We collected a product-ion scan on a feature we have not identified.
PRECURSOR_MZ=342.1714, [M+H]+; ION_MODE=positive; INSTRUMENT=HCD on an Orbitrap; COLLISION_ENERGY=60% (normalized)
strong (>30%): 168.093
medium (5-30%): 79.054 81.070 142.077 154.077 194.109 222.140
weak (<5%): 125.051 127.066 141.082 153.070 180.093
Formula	C18H20FN5O
Smiles	c1(OCC2CCCN(c3ncnc(CC)c3F)C2)cc(C#N)ccn1
